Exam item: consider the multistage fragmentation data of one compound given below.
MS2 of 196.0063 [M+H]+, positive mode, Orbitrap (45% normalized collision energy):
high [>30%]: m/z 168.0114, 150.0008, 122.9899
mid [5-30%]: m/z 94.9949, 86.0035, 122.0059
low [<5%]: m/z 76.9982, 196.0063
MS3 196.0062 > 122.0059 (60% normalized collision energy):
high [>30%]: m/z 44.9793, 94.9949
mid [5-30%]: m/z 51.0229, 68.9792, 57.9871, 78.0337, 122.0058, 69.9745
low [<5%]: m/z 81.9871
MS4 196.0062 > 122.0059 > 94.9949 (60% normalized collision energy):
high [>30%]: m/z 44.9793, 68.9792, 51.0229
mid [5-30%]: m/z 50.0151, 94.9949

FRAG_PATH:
C8H6NO3S+ -(C2H2O3)-> C6H4NS+ -(CHN)-> C5H3S+
Give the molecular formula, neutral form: C8H5NO3S. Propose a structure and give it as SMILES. O=C(O)c1cc2ccsc2c(=O)[nH]1.
